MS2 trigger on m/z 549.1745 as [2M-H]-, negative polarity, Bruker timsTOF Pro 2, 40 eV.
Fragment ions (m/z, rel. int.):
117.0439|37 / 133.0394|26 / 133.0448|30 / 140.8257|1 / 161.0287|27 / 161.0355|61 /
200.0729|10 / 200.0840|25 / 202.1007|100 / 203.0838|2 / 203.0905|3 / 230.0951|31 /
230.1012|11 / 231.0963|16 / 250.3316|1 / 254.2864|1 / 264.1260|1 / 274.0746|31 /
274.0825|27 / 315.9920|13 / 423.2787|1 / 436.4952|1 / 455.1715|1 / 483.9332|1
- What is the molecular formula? C13H13N3O4
- Best-matching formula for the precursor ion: C26H25N6O8-
- Putative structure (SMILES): Cc1nc(C(=O)N2CCOCC2C(=O)O)ccc1C#N
